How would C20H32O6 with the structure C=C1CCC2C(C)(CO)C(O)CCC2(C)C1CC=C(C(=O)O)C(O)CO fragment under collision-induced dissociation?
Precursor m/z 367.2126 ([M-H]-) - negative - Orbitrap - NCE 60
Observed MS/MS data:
abundant, above 30% of base peak: [69.034]
less abundant, 5-30%: [157.102 / 57.034]
